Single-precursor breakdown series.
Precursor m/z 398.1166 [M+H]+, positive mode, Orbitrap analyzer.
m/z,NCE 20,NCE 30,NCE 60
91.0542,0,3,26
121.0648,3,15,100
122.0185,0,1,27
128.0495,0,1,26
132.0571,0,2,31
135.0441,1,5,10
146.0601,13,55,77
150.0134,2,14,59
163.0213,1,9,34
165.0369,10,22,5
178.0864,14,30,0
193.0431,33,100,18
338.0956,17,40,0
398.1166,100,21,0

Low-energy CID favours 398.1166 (C20H20N3O4S+), whereas high-energy CID favours 121.0648 (C8H9O+).
1. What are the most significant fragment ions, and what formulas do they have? 338.0956 C18H16N3O2S+, 193.0431 C9H9N2OS+, 178.0864 C10H12NO2+, 146.0601 C9H8NO+, 132.0571 C9H8O+, 128.0495 C9H6N+, 121.0648 C8H9O+, 91.0542 C7H7+
2. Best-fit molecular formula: C20H19N3O4S
3. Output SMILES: C(=O)(NC(Cc1ccccc1)C(=O)OC)c1snnc1-c1ccc(OC)cc1
